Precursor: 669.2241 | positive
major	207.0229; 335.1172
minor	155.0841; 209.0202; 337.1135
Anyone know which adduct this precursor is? [2M+H]+. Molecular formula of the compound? C15H18N4O3S. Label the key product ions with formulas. 335.1172 C15H19N4O3S+. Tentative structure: O=c1c2c(C)c(C(=O)N3CCN(C(C)=O)CC3)sc2ncn1C. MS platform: Bruker timsTOF Pro 2. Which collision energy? stepped 20/40/60 eV. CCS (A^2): 246.0.
